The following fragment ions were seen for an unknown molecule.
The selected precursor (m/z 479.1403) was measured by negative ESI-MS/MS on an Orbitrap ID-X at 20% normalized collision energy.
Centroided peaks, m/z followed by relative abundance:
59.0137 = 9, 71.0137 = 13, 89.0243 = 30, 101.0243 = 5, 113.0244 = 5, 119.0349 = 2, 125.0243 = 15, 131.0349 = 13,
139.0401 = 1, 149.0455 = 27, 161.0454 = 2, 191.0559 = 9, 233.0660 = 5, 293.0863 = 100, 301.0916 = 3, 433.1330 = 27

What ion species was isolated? [M+HCOO]-. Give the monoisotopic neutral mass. 434.1424. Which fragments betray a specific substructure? 113.0244 = hexuronic-acid or hexose ring fragment; 59.0137 = acetate or sugar cross-ring ion. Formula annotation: C18H26O12. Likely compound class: Organic oxygen compounds > Organooxygen compounds > Carbohydrates and carbohydrate conjugates. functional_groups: phenol; alcohol; methoxy; glycoside; benzene ring. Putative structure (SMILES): COc1cc(OC2OC(COC3OCC(O)C(O)C3O)C(O)C(O)C2O)ccc1O. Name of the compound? 2-(4-Hydroxy-3-methoxyphenoxy)-6-[(3,4,5-trihydroxyoxan-2-yl)oxymethyl]oxane-3,4,5-triol.
